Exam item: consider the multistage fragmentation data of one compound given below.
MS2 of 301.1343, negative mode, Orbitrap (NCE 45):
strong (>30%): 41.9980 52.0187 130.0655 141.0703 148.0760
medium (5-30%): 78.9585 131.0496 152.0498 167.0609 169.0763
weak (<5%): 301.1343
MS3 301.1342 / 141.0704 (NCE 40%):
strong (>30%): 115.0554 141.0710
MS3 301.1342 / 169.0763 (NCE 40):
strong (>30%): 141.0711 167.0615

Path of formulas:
C20H17N2O-, minus C9H8O gives C11H9N2-
So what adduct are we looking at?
[M-H]-
Q: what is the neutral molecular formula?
C20H18N2O
Name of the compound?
N'-(1-naphthylmethylene)-3-phenylpropanohydrazide
Give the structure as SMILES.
O=C(CCc1ccccc1)NN=Cc1cccc2ccccc12
